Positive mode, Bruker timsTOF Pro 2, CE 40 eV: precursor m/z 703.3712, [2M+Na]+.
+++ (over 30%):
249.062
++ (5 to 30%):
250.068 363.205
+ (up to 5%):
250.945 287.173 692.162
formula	C19H24N4O2
